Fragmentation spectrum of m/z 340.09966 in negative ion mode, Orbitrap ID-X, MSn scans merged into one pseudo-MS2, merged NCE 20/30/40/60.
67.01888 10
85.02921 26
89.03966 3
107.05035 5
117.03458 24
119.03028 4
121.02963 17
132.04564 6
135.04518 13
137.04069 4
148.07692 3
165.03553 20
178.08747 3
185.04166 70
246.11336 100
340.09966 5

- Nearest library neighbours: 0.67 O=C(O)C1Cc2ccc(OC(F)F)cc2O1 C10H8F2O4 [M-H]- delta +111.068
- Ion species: [M-H]-
- Monoisotopic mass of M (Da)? 341.1075
- Formula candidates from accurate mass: C16H17F2NO5 (-1.6 ppm), C12H13F6N5 (-1.7 ppm), C13H20N5O2PS (-1.7 ppm), C14H20ClN5OS (-2.3 ppm), C7H16F5N7OS (+3.6 ppm); 36 CHNOPSFCl formulas within 5 ppm
- What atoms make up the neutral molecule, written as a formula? C16H17F2NO5
- Any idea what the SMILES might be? O=C(O)C1(C(=O)N2CCOC(c3cccc(OC(F)F)c3)C2)CC1
